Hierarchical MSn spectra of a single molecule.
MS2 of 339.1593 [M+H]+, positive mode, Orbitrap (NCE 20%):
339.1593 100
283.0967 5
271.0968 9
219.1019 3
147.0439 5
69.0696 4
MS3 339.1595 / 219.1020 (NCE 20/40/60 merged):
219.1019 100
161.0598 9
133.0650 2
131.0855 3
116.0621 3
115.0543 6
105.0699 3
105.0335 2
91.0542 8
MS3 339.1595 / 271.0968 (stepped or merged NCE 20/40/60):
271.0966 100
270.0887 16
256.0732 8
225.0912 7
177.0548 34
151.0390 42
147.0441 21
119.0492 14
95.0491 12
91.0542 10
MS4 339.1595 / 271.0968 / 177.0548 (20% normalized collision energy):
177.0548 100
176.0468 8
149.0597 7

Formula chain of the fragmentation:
C21H23O4+, minus C8H8O gives C13H15O3+
C21H23O4+, minus C5H8 gives C16H15O4+, minus C6H6O gives C10H9O3+
FORMULA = C21H22O4
NP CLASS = Shikimates and Phenylpropanoids / Flavonoids / Flavanones
SMILES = COc1cc2c(cc1CC=C(C)C)C(=O)CC(c1ccc(O)cc1)O2
NAME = Bavachinin
MAIN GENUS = Cullen
